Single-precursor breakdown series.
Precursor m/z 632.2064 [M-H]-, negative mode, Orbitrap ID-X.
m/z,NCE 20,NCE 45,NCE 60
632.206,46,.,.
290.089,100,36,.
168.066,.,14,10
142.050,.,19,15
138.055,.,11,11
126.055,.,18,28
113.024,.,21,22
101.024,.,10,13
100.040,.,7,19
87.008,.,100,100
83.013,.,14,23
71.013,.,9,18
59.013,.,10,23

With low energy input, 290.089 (C11H16NO8-) is the prominent product ion; with high energy input, 87.008 (C3H3O3-) is.
Q: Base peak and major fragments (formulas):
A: 290.089 C11H16NO8-, 168.066 C8H10NO3-, 142.050 C6H8NO3-, 138.055 C7H8NO2-, 126.055 C6H8NO2-, 113.024 C5H5O3-, 101.024 C4H5O3-, 100.040 C4H6NO2-
Q: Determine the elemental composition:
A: C23H39NO19
Q: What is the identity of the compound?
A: 3'-Sialyllactose
Q: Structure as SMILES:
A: CC(=O)NC1C(O)CC(OC2C(O)C(CO)OC(OC(C(O)CO)C(O)C(O)C=O)C2O)(C(=O)O)OC1C(O)C(O)CO
